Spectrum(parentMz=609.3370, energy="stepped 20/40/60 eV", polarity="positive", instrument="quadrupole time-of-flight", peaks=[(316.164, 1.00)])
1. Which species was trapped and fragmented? [2M+Na]+
2. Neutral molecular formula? C15H23N3O3
